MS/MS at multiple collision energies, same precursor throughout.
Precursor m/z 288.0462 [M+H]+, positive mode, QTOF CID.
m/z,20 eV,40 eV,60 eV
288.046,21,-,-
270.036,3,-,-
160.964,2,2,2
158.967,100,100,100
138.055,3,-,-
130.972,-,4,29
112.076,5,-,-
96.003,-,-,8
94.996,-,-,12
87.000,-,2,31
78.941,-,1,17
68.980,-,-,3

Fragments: 158.967 C6H4ClOS+; 130.972 C5H4ClS+; 94.996 C5H3S+
Formula: C12H14ClNO3S
Smiles: Cc1csc(C(=O)N2CC(C)C(C(=O)O)C2)c1Cl
